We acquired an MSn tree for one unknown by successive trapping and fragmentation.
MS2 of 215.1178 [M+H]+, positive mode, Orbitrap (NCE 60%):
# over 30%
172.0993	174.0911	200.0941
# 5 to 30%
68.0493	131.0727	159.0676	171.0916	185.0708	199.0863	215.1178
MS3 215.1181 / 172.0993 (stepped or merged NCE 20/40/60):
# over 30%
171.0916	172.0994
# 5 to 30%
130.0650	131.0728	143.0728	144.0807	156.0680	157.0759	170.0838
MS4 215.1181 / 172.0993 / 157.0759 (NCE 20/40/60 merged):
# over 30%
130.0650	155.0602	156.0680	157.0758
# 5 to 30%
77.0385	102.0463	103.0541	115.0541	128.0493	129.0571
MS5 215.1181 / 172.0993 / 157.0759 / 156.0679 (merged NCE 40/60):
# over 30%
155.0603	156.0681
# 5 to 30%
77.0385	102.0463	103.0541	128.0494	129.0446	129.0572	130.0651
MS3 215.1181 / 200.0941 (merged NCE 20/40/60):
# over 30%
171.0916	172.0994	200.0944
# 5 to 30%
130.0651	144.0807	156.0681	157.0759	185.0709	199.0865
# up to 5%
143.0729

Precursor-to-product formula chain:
C13H15N2O+, minus C2H3O gives C11H12N2+, minus CH3 gives C10H9N2+, minus H gives C10H8N2+
C13H15N2O+, minus CH3 gives C12H12N2O+
Top-ranked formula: C13H14N2O
What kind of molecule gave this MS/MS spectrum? Alkaloids and derivatives > Harmala alkaloids
Any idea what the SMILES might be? COc1ccc2c3c([nH]c2c1)C(C)=NCC3
Putative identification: harmaline
The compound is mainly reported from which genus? Peganum
